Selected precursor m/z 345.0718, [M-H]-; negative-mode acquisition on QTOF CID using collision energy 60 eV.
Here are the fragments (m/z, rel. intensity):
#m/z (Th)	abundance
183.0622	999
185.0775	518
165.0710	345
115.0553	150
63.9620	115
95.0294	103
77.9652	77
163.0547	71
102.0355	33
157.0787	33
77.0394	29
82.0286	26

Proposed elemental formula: C17H15FN2O3S
Structural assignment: O=S(=O)(Cc1ccon1)NC(c1ccccc1)c1cccc(F)c1
